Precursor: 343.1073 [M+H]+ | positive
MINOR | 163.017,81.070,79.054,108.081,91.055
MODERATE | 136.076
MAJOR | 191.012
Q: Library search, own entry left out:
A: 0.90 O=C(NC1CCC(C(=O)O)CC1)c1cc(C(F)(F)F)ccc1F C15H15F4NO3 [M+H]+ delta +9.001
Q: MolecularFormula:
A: C16H14F4N2O2
Q: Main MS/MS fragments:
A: 163.017 C7H3F4+, 136.076 C8H10NO+
Q: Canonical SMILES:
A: O=C(NCc1noc2c1CCCC2)c1cc(C(F)(F)F)ccc1F
Q: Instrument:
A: Bruker timsTOF Pro 2
Q: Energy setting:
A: 40 eV
Q: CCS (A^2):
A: 176.5
